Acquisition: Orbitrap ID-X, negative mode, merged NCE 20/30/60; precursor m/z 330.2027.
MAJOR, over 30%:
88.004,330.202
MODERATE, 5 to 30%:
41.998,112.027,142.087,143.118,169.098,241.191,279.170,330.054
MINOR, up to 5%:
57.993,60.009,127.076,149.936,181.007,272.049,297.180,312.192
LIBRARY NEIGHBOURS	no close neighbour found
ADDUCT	[M-H]-
FORMULA	C15H29N3O5
SMILES	CNC(=O)C(NC(=O)C(CC(C)C)C(O)C(=O)NO)C(C)(C)C
NAME	Marimastat
